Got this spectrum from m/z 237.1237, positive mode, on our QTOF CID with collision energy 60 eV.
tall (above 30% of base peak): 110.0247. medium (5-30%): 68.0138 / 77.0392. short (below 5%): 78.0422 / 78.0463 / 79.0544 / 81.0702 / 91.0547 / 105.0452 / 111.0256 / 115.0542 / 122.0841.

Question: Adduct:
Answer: [M+H-H2O]+
Question: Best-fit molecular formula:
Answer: C12H18N2O4
Question: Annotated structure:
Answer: Cc1ocnc1C(=O)NCC(CC(C)C)C(=O)O
